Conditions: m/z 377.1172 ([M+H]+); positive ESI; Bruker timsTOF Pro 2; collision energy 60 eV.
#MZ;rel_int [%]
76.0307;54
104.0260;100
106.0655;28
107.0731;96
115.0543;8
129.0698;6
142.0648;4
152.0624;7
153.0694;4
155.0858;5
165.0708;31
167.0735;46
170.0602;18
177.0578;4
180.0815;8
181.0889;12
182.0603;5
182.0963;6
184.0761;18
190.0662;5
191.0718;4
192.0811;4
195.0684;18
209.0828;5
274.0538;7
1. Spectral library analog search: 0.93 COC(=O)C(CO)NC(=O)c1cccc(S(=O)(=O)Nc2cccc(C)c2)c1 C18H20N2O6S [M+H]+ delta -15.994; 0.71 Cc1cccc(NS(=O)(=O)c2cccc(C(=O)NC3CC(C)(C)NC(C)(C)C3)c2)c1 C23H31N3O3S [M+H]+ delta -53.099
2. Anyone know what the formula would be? C18H20N2O5S
3. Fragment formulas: 274.0538 C14H12NO3S+, 191.0718 C11H11O3+, 170.0602 C11H8NO+, 142.0648 C10H8N+, 107.0731 C7H9N+, 106.0655 C7H8N+, 104.0260 C7H4O+, 76.0307 C6H4+
4. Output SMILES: Cc1cccc(NS(=O)(=O)c2cccc(C(=O)NCC(C)C(=O)O)c2)c1
